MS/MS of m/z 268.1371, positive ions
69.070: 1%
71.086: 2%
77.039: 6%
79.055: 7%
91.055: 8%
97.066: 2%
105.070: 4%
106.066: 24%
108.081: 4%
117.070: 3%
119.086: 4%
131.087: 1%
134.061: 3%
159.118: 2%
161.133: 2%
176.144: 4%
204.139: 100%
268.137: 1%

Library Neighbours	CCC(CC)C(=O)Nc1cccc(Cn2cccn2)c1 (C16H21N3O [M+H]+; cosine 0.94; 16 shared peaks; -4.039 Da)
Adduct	[M+H]+
Candidate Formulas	C12H15F2N5 (+1.0 ppm), C14H21NO2S (+2.0 ppm), C9H16F3N5O (-3.3 ppm); 10 CHNOPSFCl formulas within 10 ppm
Formula	C14H21NO2S
Fragments	204.139 C13H18NO+, 176.144 C12H18N+, 134.061 C8H8NO+, 108.081 C7H10N+, 106.066 C7H8N+, 91.055 C7H7+, 79.055 C6H7+, 77.039 C6H5+
Smiles	O=C(Nc1cccc(CS(C)=O)c1)C(CC)CC
Instrument	Bruker timsTOF Pro 2
Collision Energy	stepped 20/40/60 eV
Ccs	159.8
